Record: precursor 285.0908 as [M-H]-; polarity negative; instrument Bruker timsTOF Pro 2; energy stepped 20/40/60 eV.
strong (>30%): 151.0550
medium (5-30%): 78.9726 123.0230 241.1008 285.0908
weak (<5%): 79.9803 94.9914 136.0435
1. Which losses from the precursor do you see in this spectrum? CO2 (carbon dioxide) to 241.1008
2. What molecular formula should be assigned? C12H18N2O4S
3. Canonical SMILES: CCN(CC)S(=O)(=O)NCc1ccc(C(=O)O)cc1
